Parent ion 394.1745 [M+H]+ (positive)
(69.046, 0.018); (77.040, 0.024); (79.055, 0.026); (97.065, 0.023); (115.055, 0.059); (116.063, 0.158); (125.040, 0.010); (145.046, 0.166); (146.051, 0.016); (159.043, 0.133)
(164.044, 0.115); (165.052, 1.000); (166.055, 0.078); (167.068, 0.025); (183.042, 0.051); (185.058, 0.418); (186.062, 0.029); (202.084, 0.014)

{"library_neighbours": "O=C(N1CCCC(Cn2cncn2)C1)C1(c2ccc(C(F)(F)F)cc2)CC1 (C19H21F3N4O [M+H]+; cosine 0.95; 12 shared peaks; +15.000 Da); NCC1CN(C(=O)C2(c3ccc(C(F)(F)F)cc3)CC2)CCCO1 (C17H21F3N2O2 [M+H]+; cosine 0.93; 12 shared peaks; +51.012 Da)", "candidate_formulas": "C15H25F6N3S (-0.3 ppm), C20H22F3N3O2 (+2.1 ppm), C16H31Cl2F2NO3 (+5.9 ppm), C13H19F4N9O (+6.0 ppm), C17H31NO5S2 (+7.3 ppm); 100 CHNOPSFCl formulas within 10 ppm", "formula": "C20H22F3N3O2", "fragments": "185.058 C10H8F3+; 183.042 C10H6F3+; 159.043 C8H6F3+", "smiles": "O=C(NC1CC(Cn2ccnc2)CC1O)C1(c2cccc(C(F)(F)F)c2)CC1", "instrument": "Bruker timsTOF Pro 2", "collision_energy": "60 eV", "ccs": "198.9"}
